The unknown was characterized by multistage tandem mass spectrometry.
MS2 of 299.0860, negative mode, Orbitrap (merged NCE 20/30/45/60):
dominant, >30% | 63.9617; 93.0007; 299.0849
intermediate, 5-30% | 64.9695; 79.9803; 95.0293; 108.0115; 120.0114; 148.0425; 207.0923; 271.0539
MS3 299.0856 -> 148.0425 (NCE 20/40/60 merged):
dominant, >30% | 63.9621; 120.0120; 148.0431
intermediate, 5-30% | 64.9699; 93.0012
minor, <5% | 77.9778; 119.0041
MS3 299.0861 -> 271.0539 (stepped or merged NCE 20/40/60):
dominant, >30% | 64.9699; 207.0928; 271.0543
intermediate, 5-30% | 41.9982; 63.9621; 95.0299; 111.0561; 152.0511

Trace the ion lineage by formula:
C13H16FN2O3S- -(C2H4)-> C11H12FN2O3S-
Which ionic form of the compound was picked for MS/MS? [M-H]-
Give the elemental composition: C13H17FN2O3S
Which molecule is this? N-[1-(4-FLUOROBENZOYL)PYRROLIDIN-3-YL]ETHANE-1-SULFONAMIDE
Proposed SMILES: CCS(=O)(=O)NC1CCN(C(=O)c2ccc(F)cc2)C1
